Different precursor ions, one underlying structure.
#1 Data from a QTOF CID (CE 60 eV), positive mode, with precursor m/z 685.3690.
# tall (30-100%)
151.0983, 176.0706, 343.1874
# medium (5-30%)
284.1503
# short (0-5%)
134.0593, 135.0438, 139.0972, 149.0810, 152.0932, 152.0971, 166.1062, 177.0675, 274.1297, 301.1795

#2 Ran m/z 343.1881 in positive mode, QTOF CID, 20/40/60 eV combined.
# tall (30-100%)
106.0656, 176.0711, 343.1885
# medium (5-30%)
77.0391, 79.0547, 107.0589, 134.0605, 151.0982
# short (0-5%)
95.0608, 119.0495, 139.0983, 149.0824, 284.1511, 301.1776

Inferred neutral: 342.1809 from 685.3690 as [2M+H]+, 342.1808 from 343.1881 as [M+H]+
FORMULA: C17H22N6O2
FRAGMENTS: from the [2M+H]+ precursor, 343.1874 C17H23N6O2+; 284.1503 C15H18N5O+; 176.0706 C10H10NO2+; 151.0983 C7H11N4+; 134.0593 C8H8NO+
SMILES: CC(=O)NCc1cccc(C(=O)N2CCCC2c2nc(N)n(C)n2)c1
